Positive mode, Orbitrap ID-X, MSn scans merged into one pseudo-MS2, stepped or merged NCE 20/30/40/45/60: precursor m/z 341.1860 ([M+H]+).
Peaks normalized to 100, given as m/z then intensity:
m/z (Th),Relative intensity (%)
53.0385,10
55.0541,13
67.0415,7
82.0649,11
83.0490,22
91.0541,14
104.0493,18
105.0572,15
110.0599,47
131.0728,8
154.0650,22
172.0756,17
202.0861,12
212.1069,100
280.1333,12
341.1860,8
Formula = C20H24N2O3
Groups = amide; methoxy; secondary amine; benzene ring; pyrrolidine
Smiles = COCC1(C(=O)Nc2ccc(Oc3ccc(C)cc3)cc2)CCNC1
